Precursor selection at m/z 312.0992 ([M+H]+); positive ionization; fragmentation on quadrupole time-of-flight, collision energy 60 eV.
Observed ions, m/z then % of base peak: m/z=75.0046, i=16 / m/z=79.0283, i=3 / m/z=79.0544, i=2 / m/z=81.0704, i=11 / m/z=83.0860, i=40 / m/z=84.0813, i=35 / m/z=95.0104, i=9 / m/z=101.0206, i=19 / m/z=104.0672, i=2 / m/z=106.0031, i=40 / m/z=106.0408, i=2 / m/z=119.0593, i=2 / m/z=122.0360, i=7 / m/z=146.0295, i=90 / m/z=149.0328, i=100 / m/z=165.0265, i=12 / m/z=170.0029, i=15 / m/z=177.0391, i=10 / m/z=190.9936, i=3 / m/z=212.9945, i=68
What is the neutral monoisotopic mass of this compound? 311.0915
What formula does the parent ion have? C11H17F3N3O2S+
Main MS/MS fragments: 212.9945 C5H4F3N2O2S+; 149.0328 C5H4F3N2+; 83.0860 C6H11+
Ion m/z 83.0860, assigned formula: C6H11+
Which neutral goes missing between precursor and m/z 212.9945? C6H13N
What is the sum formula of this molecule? C11H16F3N3O2S
RDBE: 4
Substructures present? sulfonamide; pyrrolidine; pyrazole; trifluoromethyl
SMILES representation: Cn1cc(S(=O)(=O)N2CCCC2(C)C)c(C(F)(F)F)n1
Compound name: 4-[(2,2-dimethylpyrrolidin-1-yl)sulfonyl]-1-methyl-3-(trifluoromethyl)-1H-pyrazole
